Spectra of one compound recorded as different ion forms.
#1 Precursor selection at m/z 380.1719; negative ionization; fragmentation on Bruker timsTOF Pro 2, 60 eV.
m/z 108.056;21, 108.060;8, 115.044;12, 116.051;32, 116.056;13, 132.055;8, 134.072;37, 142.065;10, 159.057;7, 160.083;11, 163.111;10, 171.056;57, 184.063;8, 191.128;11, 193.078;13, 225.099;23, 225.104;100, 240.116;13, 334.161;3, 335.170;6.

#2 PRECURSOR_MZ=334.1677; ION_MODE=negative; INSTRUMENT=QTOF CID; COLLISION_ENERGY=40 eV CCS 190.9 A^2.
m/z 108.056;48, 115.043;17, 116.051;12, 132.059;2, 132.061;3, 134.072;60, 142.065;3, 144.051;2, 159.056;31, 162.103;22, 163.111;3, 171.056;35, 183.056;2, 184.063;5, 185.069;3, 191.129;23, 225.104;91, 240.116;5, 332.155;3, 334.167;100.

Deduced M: 335.1737 from 380.1719 as [M+HCOO]-; 335.1750 from 334.1677 as [M-H]-.
FORMULA: C19H21N5O
FRAGMENTS: from the [M-H]- precursor, 225.104 C14H13N2O-, 171.056 C10H7N2O-, 159.056 C9H7N2O-, 134.072 C7H8N3-, 108.056 C5H6N3-
SMILES: Cc1ccc(NC2CCN(C(=O)c3ccc4cc[nH]c4c3)CC2)nn1
